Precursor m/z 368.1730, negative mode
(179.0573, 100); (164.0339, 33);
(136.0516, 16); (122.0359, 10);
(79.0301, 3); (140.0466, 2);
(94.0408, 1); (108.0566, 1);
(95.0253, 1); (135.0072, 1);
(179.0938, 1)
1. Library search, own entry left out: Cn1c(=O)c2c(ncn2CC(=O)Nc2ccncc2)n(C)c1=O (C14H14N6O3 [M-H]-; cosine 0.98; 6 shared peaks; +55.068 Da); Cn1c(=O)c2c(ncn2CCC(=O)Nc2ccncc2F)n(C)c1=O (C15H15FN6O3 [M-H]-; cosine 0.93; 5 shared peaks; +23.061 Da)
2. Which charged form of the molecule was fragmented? [M-H]-
3. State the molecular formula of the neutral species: C19H23N5O3
4. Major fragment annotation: 179.0573 C7H7N4O2-, 164.0339 C6H4N4O2-
5. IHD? 11
6. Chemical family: Imidazopyrimidines / Purines and purine derivatives
7. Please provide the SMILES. CCC(C)c1ccc(NC(=O)Cn2cnc3c2c(=O)n(C)c(=O)n3C)cc1
8. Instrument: Orbitrap ID-X
9. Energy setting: NCE 60
